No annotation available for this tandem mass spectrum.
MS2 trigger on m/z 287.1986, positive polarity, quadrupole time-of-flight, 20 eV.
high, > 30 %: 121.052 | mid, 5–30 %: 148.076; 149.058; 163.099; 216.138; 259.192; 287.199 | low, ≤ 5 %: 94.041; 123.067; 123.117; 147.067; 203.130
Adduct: [M+H]+
Formula: C15H22N6
Name: 1-(propan-2-yl)-2-{[1,2,3,4]tetrazolo[1,5-a]pyrazin-8-yl}-2-azaspiro[3.5]nonane
Smiles: CC(C)C1N(c2nccn3nnnc23)CC12CCCCC2
